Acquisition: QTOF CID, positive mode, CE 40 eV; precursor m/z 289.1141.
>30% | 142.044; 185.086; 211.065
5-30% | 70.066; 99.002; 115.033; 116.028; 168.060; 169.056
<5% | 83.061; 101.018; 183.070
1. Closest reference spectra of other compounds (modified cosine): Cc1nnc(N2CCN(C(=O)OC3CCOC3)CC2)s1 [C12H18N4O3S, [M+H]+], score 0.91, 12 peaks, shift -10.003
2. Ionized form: [M+H]+
3. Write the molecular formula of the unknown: C11H17FN4O2S
4. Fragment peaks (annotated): 185.086 C7H13N4S+, 168.060 C7H10N3S+, 142.044 C5H8N3S+
5. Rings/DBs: 5
6. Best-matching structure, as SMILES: Cc1nnc(N2CCN(C(=O)OCCCF)CC2)s1
